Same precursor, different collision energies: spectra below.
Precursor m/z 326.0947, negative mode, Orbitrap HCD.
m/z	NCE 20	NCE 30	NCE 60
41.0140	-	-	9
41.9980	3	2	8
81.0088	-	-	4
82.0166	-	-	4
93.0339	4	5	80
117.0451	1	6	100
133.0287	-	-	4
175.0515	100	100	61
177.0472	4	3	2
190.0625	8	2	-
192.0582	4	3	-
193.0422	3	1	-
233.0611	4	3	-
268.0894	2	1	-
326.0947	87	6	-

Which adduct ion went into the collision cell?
[M-H]-
Major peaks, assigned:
93.0339 C6H5O-
What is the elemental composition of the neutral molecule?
C17H14FN3O3
Deduced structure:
O=C(COc1ccccc1)Nc1nnc(Cc2ccc(F)cc2)o1
